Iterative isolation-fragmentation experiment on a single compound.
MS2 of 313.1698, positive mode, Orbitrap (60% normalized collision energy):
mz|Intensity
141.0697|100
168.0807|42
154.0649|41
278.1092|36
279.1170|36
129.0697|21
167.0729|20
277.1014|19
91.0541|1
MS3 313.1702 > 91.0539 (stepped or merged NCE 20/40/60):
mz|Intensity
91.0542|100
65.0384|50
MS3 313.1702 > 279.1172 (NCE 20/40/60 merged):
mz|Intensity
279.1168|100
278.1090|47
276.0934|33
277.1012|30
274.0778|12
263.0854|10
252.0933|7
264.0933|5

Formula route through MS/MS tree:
C22H21N2+ -(H6N2)-> C22H15+
adduct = [M+H]+
formula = C22H20N2
name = (1S,2S)-1,2-di(naphthalen-2-yl)ethane-1,2-diamine
smiles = NC(c1ccc2ccccc2c1)C(N)c1ccc2ccccc2c1
